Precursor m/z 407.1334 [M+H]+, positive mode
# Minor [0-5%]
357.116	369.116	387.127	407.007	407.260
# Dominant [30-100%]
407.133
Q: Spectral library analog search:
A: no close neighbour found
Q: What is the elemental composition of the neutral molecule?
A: C22H19FN4OS
Q: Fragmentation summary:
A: 387.127 C22H19N4OS+
Q: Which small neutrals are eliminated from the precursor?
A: FH (hydrogen fluoride) to 387.127
Q: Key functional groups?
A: alcohol, benzene ring, pyridine, pyrrolidine, thiophene, pyrimidine
Q: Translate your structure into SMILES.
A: OCC1(F)CCN(c2nc(-c3ccccn3)nc3scc(-c4ccccc4)c23)C1
Q: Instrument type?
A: Orbitrap ID-X
Q: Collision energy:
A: NCE 20%
